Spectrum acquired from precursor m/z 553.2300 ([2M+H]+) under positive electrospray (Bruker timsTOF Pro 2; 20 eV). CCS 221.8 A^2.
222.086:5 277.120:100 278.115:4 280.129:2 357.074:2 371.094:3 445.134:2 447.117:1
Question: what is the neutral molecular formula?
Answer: C14H16N2O4
